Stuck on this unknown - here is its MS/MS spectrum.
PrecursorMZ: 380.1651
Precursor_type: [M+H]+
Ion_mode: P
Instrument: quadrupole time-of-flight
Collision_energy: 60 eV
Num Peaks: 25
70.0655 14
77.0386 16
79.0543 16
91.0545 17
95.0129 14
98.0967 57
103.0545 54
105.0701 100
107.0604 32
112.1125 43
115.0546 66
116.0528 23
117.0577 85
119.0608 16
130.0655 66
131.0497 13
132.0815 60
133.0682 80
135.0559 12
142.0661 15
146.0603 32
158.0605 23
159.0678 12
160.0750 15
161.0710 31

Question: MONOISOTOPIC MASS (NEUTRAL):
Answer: 379.1566
Question: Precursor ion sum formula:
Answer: C18H26N3O4S+
Question: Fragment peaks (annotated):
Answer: 132.0815 C9H10N+, 130.0655 C9H8N+, 117.0577 C8H7N+, 115.0546 C9H7+, 105.0701 C8H9+
Question: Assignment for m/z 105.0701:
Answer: C8H9+
Question: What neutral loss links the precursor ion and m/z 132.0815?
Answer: C9H16N2O4S
Question: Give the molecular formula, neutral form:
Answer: C18H25N3O4S
Question: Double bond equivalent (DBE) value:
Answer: 8
Question: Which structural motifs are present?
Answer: imide, aniline nitrogen, sulfonamide, benzene ring, piperidine
Question: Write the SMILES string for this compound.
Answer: CC1CC(C)CN(S(=O)(=O)Nc2ccc(C3CC(=O)NC(=O)C3)cc2)C1
